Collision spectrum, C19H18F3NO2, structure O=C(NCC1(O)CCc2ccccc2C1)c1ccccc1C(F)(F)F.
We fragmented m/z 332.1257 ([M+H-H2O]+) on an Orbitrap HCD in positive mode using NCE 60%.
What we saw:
strong (>30%): 128.0617 [C10H8+] 143.0852 [C11H11+]
medium (5-30%): 115.0539 [C9H7+] 145.0645 [C10H9O+] 173.0206 [C8H4F3O+]
weak (<5%): 141.0696 [C11H9+] 145.0257 [C7H4F3+]
